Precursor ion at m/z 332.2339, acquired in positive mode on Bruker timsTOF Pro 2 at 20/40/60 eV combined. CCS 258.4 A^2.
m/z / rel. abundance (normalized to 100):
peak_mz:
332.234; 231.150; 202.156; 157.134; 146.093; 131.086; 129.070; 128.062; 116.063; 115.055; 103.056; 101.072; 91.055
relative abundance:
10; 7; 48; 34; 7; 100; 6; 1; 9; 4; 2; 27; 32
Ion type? [M+H]+
Exact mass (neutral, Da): 331.2260
Precursor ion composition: C19H30N3O2+
Fragment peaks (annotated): 202.156 C9H20N3O2+, 157.134 C8H17N2O+, 131.086 C10H11+, 101.072 C4H9N2O+, 91.055 C7H7+
Annotation, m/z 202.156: C9H20N3O2+
Anyone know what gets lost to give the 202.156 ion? C10H10
Are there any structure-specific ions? 91.055 = benzyl/tropylium
Q: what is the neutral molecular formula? C19H29N3O2
Equivalents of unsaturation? 7
Contained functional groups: amide, tertiary amine, benzene ring
Can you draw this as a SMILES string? CN(CC(=O)NC1CCCc2ccccc21)CC(=O)NC(C)(C)C
